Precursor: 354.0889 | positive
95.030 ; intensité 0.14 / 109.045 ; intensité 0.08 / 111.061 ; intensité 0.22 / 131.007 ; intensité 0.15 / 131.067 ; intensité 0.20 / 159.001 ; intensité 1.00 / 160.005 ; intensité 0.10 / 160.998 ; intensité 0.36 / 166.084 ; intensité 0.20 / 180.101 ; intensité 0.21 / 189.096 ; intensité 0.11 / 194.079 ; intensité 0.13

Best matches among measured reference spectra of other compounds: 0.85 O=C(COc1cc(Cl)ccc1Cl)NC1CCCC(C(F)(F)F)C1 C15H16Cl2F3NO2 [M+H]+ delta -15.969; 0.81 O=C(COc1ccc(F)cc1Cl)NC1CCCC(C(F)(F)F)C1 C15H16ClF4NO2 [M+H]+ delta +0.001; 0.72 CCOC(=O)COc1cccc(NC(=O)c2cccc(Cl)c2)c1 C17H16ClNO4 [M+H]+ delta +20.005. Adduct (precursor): [M+H]+. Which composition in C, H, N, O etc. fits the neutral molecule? C15H16ClF4NO2. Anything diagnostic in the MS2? 109.045 = fluorobenzyl. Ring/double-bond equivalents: 6. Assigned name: 2-(2-chloro-4-fluorophenoxy)-N-[2-(trifluoromethyl)cyclohexyl]acetamide. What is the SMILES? O=C(COc1ccc(F)cc1Cl)NC1CCCCC1C(F)(F)F. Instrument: Bruker timsTOF Pro 2. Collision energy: 40 eV. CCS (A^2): 173.1.
